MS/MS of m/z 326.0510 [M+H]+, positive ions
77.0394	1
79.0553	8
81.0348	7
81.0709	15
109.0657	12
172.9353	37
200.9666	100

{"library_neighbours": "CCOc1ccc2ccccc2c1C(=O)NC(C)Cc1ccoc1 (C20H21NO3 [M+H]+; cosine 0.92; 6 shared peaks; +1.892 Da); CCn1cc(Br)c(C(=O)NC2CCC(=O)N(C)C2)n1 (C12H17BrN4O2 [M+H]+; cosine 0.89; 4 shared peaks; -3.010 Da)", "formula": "C13H16BrN3O2", "precursor_ion": "C13H17BrN3O2+", "fragments": "200.9666 C6H6BrN2O+; 172.9353 C4H2BrN2O+; 109.0657 C7H9O+; 81.0709 C6H9+; 79.0553 C6H7+", "groups": "amide, furan, pyrazole, aryl bromide", "smiles": "c1ccoc1CC(C)NC(=O)c1nn(CC)cc1Br", "instrument": "Bruker timsTOF Pro 2", "collision_energy": "40 eV", "ccs": "161.3"}
